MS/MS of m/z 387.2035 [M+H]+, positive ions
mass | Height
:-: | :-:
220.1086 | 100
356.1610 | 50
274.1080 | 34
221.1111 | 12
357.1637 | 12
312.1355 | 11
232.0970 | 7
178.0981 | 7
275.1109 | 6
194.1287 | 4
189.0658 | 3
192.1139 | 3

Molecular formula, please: C20H26N4O4
What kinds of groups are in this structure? amide; lactam; methoxy; benzene ring; pyrazole
What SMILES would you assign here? N(C(=O)C1CCC(=O)N(C)C1c1cnn(C)c1)c1ccc(OCC)c(OC)c1
Instrument: Bruker timsTOF Pro 2
Collision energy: 20 eV
Collision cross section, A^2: 197.5
